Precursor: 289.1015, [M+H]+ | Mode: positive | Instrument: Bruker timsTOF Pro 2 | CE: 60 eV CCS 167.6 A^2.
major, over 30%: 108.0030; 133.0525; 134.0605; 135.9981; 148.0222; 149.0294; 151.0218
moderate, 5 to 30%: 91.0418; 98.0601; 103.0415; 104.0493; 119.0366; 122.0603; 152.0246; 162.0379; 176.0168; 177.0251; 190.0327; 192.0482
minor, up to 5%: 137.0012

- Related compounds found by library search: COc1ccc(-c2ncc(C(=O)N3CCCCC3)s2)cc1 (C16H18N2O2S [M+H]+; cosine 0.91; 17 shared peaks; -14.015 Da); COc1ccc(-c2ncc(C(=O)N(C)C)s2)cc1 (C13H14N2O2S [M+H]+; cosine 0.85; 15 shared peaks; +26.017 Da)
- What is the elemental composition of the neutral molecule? C15H16N2O2S
- Tentative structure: COc1ccc(-c2ncc(C(=O)N3CCCC3)s2)cc1
